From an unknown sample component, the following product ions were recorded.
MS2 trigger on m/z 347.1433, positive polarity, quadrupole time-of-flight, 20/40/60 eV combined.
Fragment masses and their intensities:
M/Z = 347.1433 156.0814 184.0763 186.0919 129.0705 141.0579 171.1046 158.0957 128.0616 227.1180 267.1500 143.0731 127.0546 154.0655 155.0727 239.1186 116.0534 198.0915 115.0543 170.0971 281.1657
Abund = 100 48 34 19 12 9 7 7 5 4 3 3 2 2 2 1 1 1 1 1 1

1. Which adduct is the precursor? [M+H]+
2. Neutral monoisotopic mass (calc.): 346.1351
3. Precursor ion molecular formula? C18H23N2O3S+
4. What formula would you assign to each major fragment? 227.1180 C14H15N2O+; 186.0919 C12H12NO+; 184.0763 C12H10NO+; 158.0957 C11H12N+; 156.0814 C11H10N+
5. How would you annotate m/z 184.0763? C12H10NO+
6. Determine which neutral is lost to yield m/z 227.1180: C4H8O2S
7. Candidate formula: C18H22N2O3S
8. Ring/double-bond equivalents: 9
9. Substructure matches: amide; benzene ring; pyridine
10. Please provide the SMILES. Cc1ccc2cc(C(=O)N3CCS(=O)(=O)C(C)(C)C3)c(C)nc2c1
